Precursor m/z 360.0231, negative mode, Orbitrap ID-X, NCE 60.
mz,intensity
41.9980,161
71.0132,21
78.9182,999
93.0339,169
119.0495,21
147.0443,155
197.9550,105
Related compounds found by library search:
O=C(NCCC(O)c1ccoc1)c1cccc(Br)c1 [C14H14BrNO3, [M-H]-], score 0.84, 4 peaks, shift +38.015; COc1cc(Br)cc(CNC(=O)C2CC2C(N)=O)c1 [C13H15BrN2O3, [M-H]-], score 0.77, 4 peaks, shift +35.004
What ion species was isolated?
[M-H]-
What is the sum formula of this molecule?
C17H16BrNO3
What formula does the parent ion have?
C17H15BrNO3-
Key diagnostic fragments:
78.9182 = bromide, 41.9980 = cyanate
Detected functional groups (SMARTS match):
amide; alcohol; benzene ring; aryl bromide
Can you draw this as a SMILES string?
O=C(NCC1(O)CCOc2ccccc21)c1cccc(Br)c1
